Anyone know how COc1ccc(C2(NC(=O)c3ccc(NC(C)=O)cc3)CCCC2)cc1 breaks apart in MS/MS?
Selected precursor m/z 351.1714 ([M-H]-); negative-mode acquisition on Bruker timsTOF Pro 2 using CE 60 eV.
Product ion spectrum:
91.0424 12
92.0507 39
117.0456 10
118.0293 53
133.0531 100
135.0560 17
159.0556 3
161.0352 6
177.0669 4
Collision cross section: 201.2
